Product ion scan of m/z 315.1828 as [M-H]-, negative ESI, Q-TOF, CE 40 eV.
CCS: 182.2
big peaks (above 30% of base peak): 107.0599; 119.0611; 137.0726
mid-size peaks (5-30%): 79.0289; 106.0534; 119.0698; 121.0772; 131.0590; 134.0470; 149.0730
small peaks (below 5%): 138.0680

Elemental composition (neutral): C17H24N4O2
Neutral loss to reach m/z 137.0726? C10H14N2O
Output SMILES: CCn1c(C)cc(C(=O)NCC2CCOC2c2cn[nH]c2)c1C
